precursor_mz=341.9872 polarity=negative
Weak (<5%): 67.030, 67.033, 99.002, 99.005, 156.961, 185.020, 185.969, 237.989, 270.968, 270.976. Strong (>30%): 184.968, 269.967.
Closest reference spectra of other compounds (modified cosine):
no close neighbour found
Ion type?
[M-H]-
Which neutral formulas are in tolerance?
C13H11Cl2N3O2S (-1.2 ppm), C10H6ClN5O7 (-3.2 ppm), C17H8ClFNO2P (-6.0 ppm), C9H4ClF2N9S (-6.5 ppm), C8H10F5NO4S2 (-7.8 ppm); 108 CHNOPSFCl formulas within 10 ppm
Give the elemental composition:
C13H11Cl2N3O2S
Exercise: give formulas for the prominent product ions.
269.967 C10H6Cl2N3S-
Structure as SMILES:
O=C(O)C1CCCN1c1nnc(-c2cc(Cl)cc(Cl)c2)s1
Which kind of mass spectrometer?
Bruker timsTOF Pro 2
Energy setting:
40 eV
Collision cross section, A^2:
181.0
